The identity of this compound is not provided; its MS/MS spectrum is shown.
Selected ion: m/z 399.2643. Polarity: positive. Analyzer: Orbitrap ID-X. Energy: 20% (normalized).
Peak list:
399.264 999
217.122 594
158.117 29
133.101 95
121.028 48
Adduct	[M+H]+
Precursor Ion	C24H35N2O3+
Fragments	217.122 C14H17O2+; 133.101 C10H13+; 121.028 C7H5O2+
Formula	C24H34N2O3
Rdbe	9
Groups	amide, secondary amine, benzene ring, piperidine, pyrrolidine
Smiles	O=C(c1ccc(OCC2CCCCC2)cc1)N1CC2(CCNCC2)C2COCC21
